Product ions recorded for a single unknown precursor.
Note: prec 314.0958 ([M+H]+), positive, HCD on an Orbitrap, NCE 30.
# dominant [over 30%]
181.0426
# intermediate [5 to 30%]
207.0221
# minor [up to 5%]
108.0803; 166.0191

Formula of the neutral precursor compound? C16H15N3O2S
SMILES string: COc1ccc2nc(NC(=O)Nc3cccc(C)c3)sc2c1
